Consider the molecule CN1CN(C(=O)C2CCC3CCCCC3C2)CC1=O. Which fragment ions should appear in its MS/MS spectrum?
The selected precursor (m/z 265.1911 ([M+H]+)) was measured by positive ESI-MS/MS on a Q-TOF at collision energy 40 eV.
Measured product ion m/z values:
BEGIN PEAKS
67.054   3
77.039   3
79.054   18
81.070   100
91.055   5
93.070   18
95.086   88
101.071   5
105.070   2
107.086   11
119.086   3
121.101   3
135.118   80
137.133   32
145.101   2
166.159   4
176.144   10
194.154   13
222.150   20
END PEAKS
CCS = 169.2
